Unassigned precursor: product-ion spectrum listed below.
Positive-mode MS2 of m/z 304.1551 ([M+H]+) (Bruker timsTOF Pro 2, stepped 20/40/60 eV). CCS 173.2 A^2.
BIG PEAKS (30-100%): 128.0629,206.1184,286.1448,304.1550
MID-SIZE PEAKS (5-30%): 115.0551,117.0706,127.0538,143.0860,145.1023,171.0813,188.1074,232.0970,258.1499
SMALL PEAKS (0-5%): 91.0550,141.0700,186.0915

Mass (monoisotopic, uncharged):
303.1471
Identify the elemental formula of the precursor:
C17H22NO4+
Q: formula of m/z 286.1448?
C17H20NO3+
State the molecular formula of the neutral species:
C17H21NO4
What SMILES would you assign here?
O=C(O)c1ccccc1C1CCN(C(=O)C2CC(O)C2)CC1
